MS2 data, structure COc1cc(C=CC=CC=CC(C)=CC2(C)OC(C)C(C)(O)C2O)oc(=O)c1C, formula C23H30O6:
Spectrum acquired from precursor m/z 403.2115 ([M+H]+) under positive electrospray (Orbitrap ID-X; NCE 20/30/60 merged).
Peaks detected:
**> 30 %** 403.212 [C23H31O6+] 315.160 [C19H23O4+] 297.149 [C19H21O3+] 285.149 [C18H21O3+] 139.039 [C7H7O3+] 83.049 [C5H7O+]
**5–30 %** 259.133 [C16H19O3+] 193.086 [C11H13O3+] 191.071 [C11H11O3+] 167.070 [C9H11O3+] 143.085 [C11H11+] 128.062 [C10H8+] 119.086 [C9H11+] 109.065 [C7H9O+] 105.070 [C8H9+] 91.054 [C7H7+] 89.059 [C4H9O2+] 79.054 [C6H7+] 71.049 [C4H7O+] 43.018 [C2H3O+]
